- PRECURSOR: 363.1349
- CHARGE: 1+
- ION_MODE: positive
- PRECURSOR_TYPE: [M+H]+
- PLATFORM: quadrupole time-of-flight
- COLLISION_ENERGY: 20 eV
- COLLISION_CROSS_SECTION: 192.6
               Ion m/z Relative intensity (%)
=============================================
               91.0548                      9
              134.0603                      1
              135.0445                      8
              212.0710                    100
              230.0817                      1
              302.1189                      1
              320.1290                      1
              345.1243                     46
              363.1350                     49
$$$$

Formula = C21H18N2O4
Smiles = O=C(O)c1cccc(CNC(=O)c2cccn(Cc3ccccc3)c2=O)c1
